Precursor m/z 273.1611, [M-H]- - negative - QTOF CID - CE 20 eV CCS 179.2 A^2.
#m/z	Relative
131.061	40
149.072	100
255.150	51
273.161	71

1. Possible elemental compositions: C16H22N2O2 (+0.9 ppm), C9H22N8S (-1.6 ppm), C14H27O3P (-5.1 ppm), C11H22F4N2O (+5.7 ppm), C9H19FN8O (+6.5 ppm); 9 CHNOPSFCl formulas within 10 ppm
2. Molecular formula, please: C16H22N2O2
3. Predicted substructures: amide, benzene ring
4. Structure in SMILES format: Cc1cccc(NC(=O)CC(C)(C)C2CC2)c1C(N)=O
